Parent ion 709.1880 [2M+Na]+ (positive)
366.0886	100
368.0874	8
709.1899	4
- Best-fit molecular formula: C17H17N3O3S
- Which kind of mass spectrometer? Bruker timsTOF Pro 2
- Energy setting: 20 eV
- CCS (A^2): 244.9
